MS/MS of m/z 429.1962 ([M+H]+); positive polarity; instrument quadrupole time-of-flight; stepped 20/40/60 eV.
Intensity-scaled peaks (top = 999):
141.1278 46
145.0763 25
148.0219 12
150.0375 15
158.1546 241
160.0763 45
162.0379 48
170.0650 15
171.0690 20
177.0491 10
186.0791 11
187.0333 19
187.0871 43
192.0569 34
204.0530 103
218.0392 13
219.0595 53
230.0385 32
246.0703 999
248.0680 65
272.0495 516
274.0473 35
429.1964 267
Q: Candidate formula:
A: C22H28N4O3S
Q: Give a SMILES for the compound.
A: CC(C)(CNC(=O)Nc1nc(-c2ccc3c(c2)CCC(=O)N3)cs1)C1CCOCC1
